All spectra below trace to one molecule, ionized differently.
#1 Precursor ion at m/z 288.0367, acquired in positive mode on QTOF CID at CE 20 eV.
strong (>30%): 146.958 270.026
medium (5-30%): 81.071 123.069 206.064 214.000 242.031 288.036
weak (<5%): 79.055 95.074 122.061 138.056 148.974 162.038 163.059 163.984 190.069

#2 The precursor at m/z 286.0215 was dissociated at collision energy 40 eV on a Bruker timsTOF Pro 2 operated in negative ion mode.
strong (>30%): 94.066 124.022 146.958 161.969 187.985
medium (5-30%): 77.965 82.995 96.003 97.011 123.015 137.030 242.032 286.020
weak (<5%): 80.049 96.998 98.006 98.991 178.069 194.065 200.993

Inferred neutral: 287.0294 from 288.0367 as [M+H]+; 287.0288 from 286.0215 as [M-H]-
Formula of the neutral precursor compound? C11H13NO4S2. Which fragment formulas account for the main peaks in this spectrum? from the [M-H]- precursor, 187.985 C6H6NO2S2-; 161.969 C4H4NO2S2-; 146.958 C4H3O2S2-; 94.066 C6H8N-; 82.995 C4H3S-. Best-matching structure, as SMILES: O=C(O)C1CC2CCC1N2S(=O)(=O)c1ccsc1. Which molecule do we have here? 7-(thiophene-3-sulfonyl)-7-azabicyclo[2.2.1]heptane-2-carboxylic acid.
